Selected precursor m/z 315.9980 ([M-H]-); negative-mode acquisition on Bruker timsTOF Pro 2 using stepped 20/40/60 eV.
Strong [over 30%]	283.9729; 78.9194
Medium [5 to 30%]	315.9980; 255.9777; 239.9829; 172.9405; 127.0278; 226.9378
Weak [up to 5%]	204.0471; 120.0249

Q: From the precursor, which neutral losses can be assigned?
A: CH4O (methanol) to 283.9729
Q: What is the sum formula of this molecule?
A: C12H13BrFNO3
Q: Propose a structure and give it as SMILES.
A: CCC(NC(=O)c1ccc(F)c(Br)c1)C(=O)OC
